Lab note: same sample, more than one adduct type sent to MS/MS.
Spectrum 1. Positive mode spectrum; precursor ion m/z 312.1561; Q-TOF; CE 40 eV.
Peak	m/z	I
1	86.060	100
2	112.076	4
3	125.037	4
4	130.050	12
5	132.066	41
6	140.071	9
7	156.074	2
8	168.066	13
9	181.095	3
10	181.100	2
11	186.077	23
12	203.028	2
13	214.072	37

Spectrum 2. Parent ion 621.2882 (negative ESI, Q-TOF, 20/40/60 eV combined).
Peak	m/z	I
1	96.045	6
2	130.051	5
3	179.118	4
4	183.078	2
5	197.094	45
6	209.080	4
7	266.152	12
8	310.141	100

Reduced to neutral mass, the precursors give 311.1488 from 312.1561 as [M+H]+; 311.1477 from 621.2882 as [2M-H]-.
Question: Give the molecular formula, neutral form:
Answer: C14H21N3O5
Question: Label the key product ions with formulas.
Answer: from the [2M-H]- precursor, 310.141 C14H20N3O5-; 266.152 C13H20N3O3-; 130.051 C5H8NO3-; 96.045 C5H6NO-
Question: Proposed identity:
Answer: 4-[3-(3-tert-butyl-1,2,4-oxadiazol-5-yl)propanoyl]morpholine-3-carboxylic acid
Question: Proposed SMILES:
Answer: CC(C)(C)c1noc(CCC(=O)N2CCOCC2C(=O)O)n1
